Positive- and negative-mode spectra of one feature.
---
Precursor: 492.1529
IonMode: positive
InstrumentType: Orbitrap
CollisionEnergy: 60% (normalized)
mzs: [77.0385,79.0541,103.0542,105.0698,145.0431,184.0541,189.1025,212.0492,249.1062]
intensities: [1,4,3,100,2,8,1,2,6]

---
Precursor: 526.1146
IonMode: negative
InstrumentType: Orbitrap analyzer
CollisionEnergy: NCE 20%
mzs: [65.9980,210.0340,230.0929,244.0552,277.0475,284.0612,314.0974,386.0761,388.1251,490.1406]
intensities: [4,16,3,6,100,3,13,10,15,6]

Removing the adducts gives 491.1456 from 492.1529 as [M+H]+; 491.1452 from 526.1146 as [M+Cl]-.
{"formula": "C25H25N5O2S2", "fragments": "from the [M+H]+ precursor, 184.0541 C7H10N3OS+; 105.0698 C8H9+; 79.0541 C6H7+", "smiles": "CCC(Sc1nc(=O)cc(N)n1CCc1ccccc1)C(=O)Nc1nc(-c2ccccc2)cs1"}
